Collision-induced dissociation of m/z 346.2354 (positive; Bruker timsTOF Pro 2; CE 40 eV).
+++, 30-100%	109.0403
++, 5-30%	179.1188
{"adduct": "[M+H]+", "formula": "C17H27N7O", "rdbe": "8", "smiles": "CCC(CC)n1ncc(C(=O)N2CCC(c3nnc(N)[nH]3)CC2)c1C"}
